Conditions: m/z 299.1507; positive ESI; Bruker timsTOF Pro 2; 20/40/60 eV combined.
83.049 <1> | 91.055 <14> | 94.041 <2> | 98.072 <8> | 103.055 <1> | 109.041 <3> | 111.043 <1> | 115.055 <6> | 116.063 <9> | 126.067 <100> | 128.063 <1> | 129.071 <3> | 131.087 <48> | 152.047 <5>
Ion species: [M+H]+. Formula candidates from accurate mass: C16H18N4O2 (+1.5 ppm), C10H23ClN4O4 (+8.9 ppm), C14H17F3N4 (+9.7 ppm); 28 CHNOPSFCl formulas within 10 ppm. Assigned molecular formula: C16H18N4O2. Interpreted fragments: 131.087 C10H11+, 126.067 C5H8N3O+, 91.055 C7H7+. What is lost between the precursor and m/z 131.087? C6H8N4O2. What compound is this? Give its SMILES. Cn1ccnc(NC(=O)NCc2ccc(C3CC3)cc2)c1=O. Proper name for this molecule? 1-[(4-cyclopropylphenyl)methyl]-3-(4-methyl-3-oxo-3,4-dihydropyrazin-2-yl)urea.
